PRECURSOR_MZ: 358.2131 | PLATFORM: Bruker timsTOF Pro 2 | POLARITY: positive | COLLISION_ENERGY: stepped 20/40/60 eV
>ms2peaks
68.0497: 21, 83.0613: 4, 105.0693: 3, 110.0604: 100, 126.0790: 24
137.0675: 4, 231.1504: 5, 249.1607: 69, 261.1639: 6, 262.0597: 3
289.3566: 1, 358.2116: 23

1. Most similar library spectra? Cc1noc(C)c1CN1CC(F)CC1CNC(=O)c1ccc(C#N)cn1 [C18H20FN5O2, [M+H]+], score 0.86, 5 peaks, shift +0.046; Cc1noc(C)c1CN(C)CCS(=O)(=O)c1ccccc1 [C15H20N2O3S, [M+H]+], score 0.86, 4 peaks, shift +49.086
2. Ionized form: [M+H]+
3. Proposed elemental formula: C20H27N3O3
4. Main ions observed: 249.1607 C14H21N2O2+; 126.0790 C6H10N2O+; 110.0604 C6H8NO+
5. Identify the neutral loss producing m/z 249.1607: C6H7NO
6. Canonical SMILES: Cc1cccc(OCC(=O)N2CCN(Cc3c(C)noc3C)CC2)c1C
